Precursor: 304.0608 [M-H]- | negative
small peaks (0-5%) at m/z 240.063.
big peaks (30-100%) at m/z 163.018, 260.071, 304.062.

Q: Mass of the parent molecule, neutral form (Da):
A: 305.0675
Q: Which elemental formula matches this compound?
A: C13H11F4NO3
Q: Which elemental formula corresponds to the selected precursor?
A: C13H10F4NO3-
Q: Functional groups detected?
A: carboxylic acid; amide; benzene ring; pyrrolidine; trifluoromethyl; aryl fluoride
Q: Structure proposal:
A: O=C(O)C1CCN(C(=O)c2ccc(F)cc2C(F)(F)F)C1
Q: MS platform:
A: Bruker timsTOF Pro 2
Q: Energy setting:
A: 20 eV
Q: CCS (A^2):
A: 161.5
